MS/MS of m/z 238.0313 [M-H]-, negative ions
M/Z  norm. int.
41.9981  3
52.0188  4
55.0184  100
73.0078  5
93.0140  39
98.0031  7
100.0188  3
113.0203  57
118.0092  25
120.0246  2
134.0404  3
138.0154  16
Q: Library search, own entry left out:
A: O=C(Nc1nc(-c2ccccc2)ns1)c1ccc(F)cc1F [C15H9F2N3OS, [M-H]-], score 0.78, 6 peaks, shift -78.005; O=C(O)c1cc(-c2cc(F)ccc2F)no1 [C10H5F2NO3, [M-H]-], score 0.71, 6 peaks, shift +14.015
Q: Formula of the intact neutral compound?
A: C11H7F2NO3
Q: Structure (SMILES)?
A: O=C(O)Cc1coc(-c2ccc(F)c(F)c2)n1
Q: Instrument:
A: Orbitrap ID-X
Q: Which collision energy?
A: NCE 60
